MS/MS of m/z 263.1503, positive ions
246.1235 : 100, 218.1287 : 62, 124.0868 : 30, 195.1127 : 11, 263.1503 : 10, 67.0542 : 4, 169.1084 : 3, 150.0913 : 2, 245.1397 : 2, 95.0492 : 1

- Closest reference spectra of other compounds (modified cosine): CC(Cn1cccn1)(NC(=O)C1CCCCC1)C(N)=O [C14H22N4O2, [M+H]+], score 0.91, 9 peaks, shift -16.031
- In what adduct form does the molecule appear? [M+H]+
- Formula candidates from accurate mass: C13H18N4O2 (+0.2 ppm), C13H26OS2 (+2.0 ppm), C8H19ClN8 (+3.4 ppm), C10H19FN4O3 (-4.2 ppm)
- Formula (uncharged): C13H18N4O2
- Main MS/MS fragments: 246.1235 C13H16N3O2+; 218.1287 C12H16N3O+; 124.0868 C6H10N3+
- Structure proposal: CC(Cn1cccn1)(NC(=O)C1CC=CC1)C(N)=O
- Instrument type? Orbitrap ID-X
- Energy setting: 15% (normalized)
